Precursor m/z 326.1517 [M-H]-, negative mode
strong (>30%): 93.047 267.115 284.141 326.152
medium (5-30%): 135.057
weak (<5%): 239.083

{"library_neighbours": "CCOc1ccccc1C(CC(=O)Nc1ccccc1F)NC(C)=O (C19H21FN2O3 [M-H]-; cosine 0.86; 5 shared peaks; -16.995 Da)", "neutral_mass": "327.1583", "formula": "C18H21N3O3", "fragments": "284.141 C16H18N3O2-, 267.115 C16H15N2O2-, 135.057 C7H7N2O-, 93.047 C5H5N2-", "smiles": "O=C(CC(NC(C)=O)c1ccccc1OCC)Nc1ccncc1", "instrument": "Bruker timsTOF Pro 2", "collision_energy": "20 eV", "ccs": "182.2"}
